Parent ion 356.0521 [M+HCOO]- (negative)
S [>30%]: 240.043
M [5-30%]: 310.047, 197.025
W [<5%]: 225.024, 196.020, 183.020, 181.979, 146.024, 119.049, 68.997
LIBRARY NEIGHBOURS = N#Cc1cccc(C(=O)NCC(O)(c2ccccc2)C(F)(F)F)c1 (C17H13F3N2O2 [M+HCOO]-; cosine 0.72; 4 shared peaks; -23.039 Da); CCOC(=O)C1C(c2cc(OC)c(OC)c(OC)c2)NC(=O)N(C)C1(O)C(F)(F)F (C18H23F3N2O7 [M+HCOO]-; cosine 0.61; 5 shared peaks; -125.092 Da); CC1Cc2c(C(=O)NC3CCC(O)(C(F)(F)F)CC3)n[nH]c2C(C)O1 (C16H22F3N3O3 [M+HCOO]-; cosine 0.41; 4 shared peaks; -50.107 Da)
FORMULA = C12H13ClF3NO3
FRAGMENTS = 310.047 C12H12ClF3NO3-; 240.043 C11H11ClNO3-; 68.997 CF3-
SMILES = COc1cc(C(=O)N(C)CC(O)C(F)(F)F)ccc1Cl
INSTRUMENT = Bruker timsTOF Pro 2
COLLISION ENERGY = stepped 20/40/60 eV
CCS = 169.8
